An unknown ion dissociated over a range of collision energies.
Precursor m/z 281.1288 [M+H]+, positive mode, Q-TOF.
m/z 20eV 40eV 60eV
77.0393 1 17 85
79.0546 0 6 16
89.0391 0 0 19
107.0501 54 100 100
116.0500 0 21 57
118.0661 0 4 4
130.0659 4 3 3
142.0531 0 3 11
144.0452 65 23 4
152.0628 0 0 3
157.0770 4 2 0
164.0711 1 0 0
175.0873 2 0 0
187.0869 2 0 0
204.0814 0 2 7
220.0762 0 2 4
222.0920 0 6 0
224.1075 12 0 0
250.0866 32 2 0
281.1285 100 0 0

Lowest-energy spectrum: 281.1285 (C17H17N2O2+) on top. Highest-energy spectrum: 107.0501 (C7H7O+) on top.
formula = C17H16N2O2
smiles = CN(Cc1cccc(O)c1)C(=O)c1cccc2[nH]ccc12
